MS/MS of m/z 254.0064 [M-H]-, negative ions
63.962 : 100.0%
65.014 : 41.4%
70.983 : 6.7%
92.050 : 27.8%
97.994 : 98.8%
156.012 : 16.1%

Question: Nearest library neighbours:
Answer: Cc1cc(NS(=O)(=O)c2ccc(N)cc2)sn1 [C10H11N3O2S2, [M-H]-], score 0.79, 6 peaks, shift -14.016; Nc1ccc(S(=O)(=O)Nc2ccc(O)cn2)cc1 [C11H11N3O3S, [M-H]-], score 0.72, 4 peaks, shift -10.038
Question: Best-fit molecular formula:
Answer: C9H9N3O2S2
Question: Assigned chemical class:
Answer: Benzene and substituted derivatives / Benzenesulfonamides
Question: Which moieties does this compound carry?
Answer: aniline nitrogen, sulfonamide, benzene ring, thiazole
Question: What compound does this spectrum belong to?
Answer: sulfathiazole
Question: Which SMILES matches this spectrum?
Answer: Nc1ccc(S(=O)(=O)Nc2nccs2)cc1
Question: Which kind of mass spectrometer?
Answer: Orbitrap ID-X
Question: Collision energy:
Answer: NCE 60%
